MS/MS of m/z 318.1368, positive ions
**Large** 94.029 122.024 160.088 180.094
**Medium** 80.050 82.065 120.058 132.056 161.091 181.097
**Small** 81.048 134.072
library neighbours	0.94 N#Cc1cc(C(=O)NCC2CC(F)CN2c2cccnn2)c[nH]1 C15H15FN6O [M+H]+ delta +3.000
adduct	[M+H]+
formula	C15H16FN5O2
smiles	O=C(NCC1CC(F)CN1c1cccnn1)c1ccc(O)nc1
instrument	Bruker timsTOF Pro 2
collision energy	60 eV
ccs	173.3
